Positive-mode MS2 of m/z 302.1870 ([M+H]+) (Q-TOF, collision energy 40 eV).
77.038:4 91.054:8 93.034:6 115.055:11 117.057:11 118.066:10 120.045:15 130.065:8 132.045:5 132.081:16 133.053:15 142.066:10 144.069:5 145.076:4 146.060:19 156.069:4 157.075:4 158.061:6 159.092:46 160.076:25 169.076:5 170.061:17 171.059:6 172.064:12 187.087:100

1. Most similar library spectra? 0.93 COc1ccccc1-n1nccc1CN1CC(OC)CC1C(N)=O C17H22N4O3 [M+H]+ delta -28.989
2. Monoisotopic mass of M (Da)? 301.1790
3. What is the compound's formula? C17H23N3O2
4. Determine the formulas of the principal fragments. 187.087 C11H11N2O+, 172.064 C10H8N2O+, 170.061 C11H8NO+, 159.092 C10H11N2+, 158.061 C10H8NO+, 142.066 C10H8N+, 93.034 C6H5O+, 91.054 C7H7+
5. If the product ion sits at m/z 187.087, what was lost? C6H13NO
6. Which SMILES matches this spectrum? CCC1(CNCc2ccnn2-c2ccccc2OC)COC1
